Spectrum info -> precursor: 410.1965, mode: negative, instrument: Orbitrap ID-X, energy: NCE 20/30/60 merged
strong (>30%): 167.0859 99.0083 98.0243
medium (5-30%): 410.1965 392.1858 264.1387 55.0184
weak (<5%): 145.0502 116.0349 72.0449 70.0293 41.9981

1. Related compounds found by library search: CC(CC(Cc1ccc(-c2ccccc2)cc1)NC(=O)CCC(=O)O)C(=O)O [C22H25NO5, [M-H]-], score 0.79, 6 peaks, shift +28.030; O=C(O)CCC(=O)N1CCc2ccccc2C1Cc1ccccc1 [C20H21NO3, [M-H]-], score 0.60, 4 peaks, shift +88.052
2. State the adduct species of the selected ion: [M-H]-
3. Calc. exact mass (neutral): 411.2046
4. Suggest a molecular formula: C24H29NO5
5. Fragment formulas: 167.0859 C13H11-, 99.0083 C4H3O3-, 98.0243 C4H4NO2-
6. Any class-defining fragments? 41.9981 = cyanate
7. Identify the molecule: Sacubitril
8. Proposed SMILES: CCOC(=O)C(C)CC(Cc1ccc(-c2ccccc2)cc1)NC(=O)CCC(=O)O
